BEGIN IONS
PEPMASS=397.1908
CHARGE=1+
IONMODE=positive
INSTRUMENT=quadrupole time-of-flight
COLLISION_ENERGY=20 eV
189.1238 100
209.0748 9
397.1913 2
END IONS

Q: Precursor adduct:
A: [M+H]+
Q: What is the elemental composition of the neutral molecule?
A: C18H28N4O4S
Q: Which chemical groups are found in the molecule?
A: carboxylic acid, tertiary amine, urea, morpholine, thiazole
Q: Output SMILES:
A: CN(CC(=O)O)CC1CN(C(=O)Nc2ncc(C3CCCCC3)s2)CCO1
